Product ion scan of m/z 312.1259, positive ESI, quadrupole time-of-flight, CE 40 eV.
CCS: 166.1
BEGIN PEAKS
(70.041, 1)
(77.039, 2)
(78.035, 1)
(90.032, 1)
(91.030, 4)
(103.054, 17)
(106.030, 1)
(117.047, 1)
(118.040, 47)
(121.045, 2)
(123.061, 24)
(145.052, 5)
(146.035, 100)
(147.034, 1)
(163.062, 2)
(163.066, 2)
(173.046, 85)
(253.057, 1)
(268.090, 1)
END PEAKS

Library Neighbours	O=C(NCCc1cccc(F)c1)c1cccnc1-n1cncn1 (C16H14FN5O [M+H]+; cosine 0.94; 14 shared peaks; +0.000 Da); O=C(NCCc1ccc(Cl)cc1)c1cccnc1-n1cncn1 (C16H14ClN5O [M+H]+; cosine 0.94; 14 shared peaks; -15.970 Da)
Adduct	[M+H]+
Neutral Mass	311.1182
Formula	C16H14FN5O
Fragments	173.046 C8H5N4O+, 123.061 C8H8F+, 103.054 C8H7+
Smiles	O=C(NCCc1ccc(F)cc1)c1cccnc1-n1cncn1
